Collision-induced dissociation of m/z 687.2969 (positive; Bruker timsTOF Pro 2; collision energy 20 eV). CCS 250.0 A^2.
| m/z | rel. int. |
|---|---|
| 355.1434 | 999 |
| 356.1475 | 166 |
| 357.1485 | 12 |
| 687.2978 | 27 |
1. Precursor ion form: [2M+Na]+
2. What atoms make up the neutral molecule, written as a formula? C18H21FN2O3
3. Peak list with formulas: 355.1434 C18H21FN2NaO3+
